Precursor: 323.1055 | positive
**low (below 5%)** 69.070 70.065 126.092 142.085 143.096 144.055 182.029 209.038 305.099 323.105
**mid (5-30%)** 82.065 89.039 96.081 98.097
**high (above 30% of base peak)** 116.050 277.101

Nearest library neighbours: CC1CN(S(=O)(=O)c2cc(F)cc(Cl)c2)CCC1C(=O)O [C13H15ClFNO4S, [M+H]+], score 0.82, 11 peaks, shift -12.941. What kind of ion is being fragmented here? [M+H]+. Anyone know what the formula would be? C15H18N2O4S. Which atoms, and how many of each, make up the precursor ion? C15H19N2O4S+. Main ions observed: 277.101 C14H17N2O2S+; 116.050 C8H6N+; 89.039 C7H5+. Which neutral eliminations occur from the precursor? CH2O2 (formic acid (or H2O + CO)) to 277.101. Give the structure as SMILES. Cc1ccc(C#N)cc1S(=O)(=O)N1CCC(C(=O)O)C(C)C1. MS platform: Bruker timsTOF Pro 2. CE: 20/40/60 eV combined. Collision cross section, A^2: 171.0.
